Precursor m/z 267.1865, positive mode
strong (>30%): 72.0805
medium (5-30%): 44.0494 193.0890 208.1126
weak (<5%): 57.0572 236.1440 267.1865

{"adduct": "[M+H]+", "formula": "C18H22N2", "name": "desipramine", "smiles": "CNCCCN1c2ccccc2CCc2ccccc21", "instrument": "Orbitrap ID-X", "collision_energy": "stepped or merged NCE 20/30/60"}
